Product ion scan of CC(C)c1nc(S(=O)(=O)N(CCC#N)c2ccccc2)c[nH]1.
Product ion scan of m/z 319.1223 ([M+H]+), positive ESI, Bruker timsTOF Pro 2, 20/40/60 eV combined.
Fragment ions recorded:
(70.066,4)
(77.039,7)
(79.055,4)
(106.066,100)
(109.077,3)
(110.084,7)
(111.092,8)
(123.092,4)
(146.084,15)
(173.039,20)
(278.097,9)
(319.123,86)
CCS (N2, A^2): 169.5
